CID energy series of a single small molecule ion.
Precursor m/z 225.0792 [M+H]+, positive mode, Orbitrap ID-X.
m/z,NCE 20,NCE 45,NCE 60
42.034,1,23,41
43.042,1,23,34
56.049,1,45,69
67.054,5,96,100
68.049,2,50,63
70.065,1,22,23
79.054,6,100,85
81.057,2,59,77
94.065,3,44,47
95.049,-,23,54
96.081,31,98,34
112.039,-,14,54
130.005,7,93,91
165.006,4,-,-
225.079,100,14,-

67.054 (C5H7+) becomes the base peak at high energy, while 225.079 (C11H14ClN2O+) holds that role at low energy.
{"fragments": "130.005 C5H5ClNO+; 96.081 C6H10N+; 95.049 C6H7O+; 94.065 C6H8N+; 81.057 C5H7N+; 79.054 C6H7+; 70.065 C4H8N+; 68.049 C4H6N+", "formula": "C11H13ClN2O", "name": "Ropanicant", "smiles": "Clc1ccc(OCC2CC3CC3N2)cn1"}
